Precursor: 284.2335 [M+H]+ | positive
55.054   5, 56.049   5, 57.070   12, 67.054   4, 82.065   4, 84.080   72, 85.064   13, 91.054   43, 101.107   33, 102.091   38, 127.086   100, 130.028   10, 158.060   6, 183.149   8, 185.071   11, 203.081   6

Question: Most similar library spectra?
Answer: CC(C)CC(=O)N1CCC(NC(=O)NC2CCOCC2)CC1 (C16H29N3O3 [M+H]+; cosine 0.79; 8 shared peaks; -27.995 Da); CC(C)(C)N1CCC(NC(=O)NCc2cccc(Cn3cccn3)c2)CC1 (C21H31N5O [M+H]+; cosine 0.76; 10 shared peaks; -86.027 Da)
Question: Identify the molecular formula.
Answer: C15H29N3O2
Question: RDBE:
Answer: 3
Question: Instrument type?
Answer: Orbitrap ID-X
Question: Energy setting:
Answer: NCE 45%
